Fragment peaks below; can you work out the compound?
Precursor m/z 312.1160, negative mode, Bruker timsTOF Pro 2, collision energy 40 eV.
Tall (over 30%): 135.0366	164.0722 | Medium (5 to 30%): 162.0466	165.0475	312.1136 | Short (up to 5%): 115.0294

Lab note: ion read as [M-H]-, so M = 312.1160 + 1.0073 = 313.1233 Da.
Formula: C17H16FN3O2, +2.0 ppm, RDBE 11 (one of 35 candidates at 10 ppm).
Interpreting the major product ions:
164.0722 C9H10NO2-, loss of C8H5FN2
162.0466 C8H5FN3-, loss of C9H10O2
135.0366 C7H4FN2-, loss of C10H11NO2
115.0294 C7H3N2-, loss of C10H12FNO2
Fragment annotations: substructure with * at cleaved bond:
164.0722 *NC(=O)c1cccc(COC)c1
162.0466 *NCc1nc2cc(F)ccc2[nH]1
135.0366 *c1nc2cc(F)ccc2[nH]1
115.0294 *c1ccc2[nH]c(*)nc2c1
Match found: C17H16FN3O2 / COCc1cccc(C(=O)NCc2nc3cc(F)ccc3[nH]2)c1
